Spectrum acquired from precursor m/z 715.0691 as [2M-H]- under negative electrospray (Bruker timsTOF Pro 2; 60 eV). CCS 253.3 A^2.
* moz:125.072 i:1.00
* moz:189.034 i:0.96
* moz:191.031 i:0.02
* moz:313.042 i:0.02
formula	C14H15ClN2O5S
smiles	Cc1c(C(=O)O)cc(Cl)cc1S(=O)(=O)N1CC(=O)N(C2CC2)C1
